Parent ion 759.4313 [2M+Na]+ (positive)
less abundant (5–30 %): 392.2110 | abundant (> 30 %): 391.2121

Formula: C21H28N4O2
Precursor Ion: C42H56N8NaO4+
Instrument: Bruker timsTOF Pro 2
Collision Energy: 40 eV
Ccs: 292.0
